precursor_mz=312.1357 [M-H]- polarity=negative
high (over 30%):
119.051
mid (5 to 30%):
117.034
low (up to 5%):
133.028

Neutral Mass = 313.1426
Formula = C17H19N3O3
Fragments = 119.051 C8H7O-, 117.034 C8H5O-
Smiles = Cn1cc(C2OCCC2NC(=O)C2COc3ccccc32)cn1
Name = N-[(2R,3S)-2-(1-methyl-1H-pyrazol-4-yl)oxolan-3-yl]-2,3-dihydro-1-benzofuran-3-carboxamide
Instrument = Bruker timsTOF Pro 2
Collision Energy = 40 eV
Ccs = 175.8
